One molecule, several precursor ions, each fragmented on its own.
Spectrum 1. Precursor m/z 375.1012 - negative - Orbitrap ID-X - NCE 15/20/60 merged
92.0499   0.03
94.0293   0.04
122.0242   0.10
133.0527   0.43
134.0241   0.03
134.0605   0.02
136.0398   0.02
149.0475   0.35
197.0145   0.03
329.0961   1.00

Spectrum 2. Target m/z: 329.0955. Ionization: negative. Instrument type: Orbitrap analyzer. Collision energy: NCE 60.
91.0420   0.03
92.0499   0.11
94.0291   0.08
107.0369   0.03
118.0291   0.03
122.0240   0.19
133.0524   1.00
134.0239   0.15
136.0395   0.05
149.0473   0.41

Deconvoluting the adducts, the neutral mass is 330.1030 from 375.1012 as [M+HCOO]-; 330.1028 from 329.0955 as [M-H]-.
Formula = C17H18N2O3S
Fragments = from the [M-H]- precursor, 133.0524 C8H7NO-; 92.0499 C6H6N-; 91.0420 C6H5N-
Smiles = CC(=O)Nc1ccc(S(=O)(=O)N2CCc3ccccc3C2)cc1
